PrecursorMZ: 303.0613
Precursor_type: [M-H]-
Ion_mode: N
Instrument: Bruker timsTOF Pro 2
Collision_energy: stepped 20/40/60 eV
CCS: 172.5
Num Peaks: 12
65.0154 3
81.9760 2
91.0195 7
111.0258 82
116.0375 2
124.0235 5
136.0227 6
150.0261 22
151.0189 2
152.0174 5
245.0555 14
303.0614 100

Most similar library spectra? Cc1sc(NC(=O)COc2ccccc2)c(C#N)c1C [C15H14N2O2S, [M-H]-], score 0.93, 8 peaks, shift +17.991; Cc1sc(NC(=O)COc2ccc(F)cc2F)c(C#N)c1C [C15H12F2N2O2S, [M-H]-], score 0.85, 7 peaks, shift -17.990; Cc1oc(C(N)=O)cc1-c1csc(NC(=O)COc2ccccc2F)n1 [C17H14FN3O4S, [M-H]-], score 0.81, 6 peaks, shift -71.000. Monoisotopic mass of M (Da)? 304.0682. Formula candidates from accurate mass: C15H13FN2O2S (+1.3 ppm), C18H12N2OS (+5.1 ppm), C10H19F2O4PS (-7.9 ppm), C17H11F3O2 (-8.3 ppm); 64 CHNOPSFCl formulas within 10 ppm. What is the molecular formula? C15H13FN2O2S. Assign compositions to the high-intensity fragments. 245.0555 C13H10FN2S-, 152.0174 C7H6NOS-, 150.0261 C7H6N2S-, 136.0227 C7H6NS-, 111.0258 C6H4FO-, 91.0195 C6H3O-. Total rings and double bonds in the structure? 10. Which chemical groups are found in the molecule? amide, nitrile, benzene ring, thiophene, aryl fluoride. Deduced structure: Cc1sc(NC(=O)COc2ccc(F)cc2)c(C#N)c1C.
